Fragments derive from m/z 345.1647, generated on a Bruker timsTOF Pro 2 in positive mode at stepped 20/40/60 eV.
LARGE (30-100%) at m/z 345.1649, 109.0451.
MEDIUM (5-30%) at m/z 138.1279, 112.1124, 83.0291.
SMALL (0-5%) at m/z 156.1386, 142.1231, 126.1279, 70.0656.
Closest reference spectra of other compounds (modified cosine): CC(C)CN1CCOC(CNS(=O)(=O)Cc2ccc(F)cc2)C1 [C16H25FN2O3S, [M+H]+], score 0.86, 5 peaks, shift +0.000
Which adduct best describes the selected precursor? [M+H]+
What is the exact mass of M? 344.1570
Formula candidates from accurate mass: C16H25FN2O3S (+1.3 ppm), C16H28N2O2S2 (-5.2 ppm), C17H26FO4P (+6.2 ppm), C14H29ClO7 (-8.0 ppm), C13H21FN6O4 (-9.9 ppm); 62 CHNOPSFCl formulas within 10 ppm
What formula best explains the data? C16H25FN2O3S
Structure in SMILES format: c1(F)ccccc1CS(=O)(=O)NCC(O)CN1CCC(C)CC1
What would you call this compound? 1-(2-fluorophenyl)-N-[2-hydroxy-3-(4-methylpiperidin-1-yl)propyl]methanesulfonamide
